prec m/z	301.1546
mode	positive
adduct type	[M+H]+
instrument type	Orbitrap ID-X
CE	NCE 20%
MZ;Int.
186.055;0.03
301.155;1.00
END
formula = C17H20N2O3
smiles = COc1ccc2nccc(C(=O)NCC3CCOCC3)c2c1
